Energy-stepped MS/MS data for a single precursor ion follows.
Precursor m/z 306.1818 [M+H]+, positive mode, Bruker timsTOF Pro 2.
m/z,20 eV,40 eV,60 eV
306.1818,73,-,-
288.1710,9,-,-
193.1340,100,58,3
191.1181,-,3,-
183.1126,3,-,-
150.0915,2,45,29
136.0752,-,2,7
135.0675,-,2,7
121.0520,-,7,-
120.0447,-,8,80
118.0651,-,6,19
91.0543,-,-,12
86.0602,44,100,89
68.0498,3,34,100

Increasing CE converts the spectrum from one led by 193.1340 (C11H17N2O+) to one led by 68.0498 (C4H6N+).
Formula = C16H23N3O3
Smiles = c1(OC)ccccc1N1CCN(C(=O)C2CC(O)CN2)CC1
